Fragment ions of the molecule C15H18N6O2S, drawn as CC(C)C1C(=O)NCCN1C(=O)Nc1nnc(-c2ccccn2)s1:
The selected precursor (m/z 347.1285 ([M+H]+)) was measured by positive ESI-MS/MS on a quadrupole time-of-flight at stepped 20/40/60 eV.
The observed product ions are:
+ [0-5%]:
78.034 [C5H4N+]
++ [5-30%]:
87.056 [C3H7N2O+] / 98.097 [C6H12N+] / 105.045 [C6H5N2+] / 115.123 [C6H15N2+] / 143.118 [C7H15N2O+] / 169.097 [C8H13N2O2+] / 179.039 [C7H7N4S+] / 319.134 [C14H19N6OS+] / 347.129 [C15H19N6O2S+]
+++ [30-100%]:
141.103 [C7H13N2O+] / 205.019 [C8H5N4OS+]
